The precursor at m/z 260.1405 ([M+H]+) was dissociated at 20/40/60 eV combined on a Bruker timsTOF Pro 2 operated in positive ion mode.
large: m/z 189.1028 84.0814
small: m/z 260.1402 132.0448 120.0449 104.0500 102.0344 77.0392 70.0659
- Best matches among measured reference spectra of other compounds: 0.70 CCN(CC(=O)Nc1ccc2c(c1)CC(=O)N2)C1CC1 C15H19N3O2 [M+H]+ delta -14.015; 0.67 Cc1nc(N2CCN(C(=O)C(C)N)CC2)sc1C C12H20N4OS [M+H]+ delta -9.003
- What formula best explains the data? C14H17N3O2
- For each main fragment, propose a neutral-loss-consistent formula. 132.0448 C8H6NO+; 84.0814 C5H10N+; 77.0392 C6H5+
- Detected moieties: amide, secondary amine, benzene ring
- SMILES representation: CC(NC1CC1)C(=O)NCc1noc2ccccc12
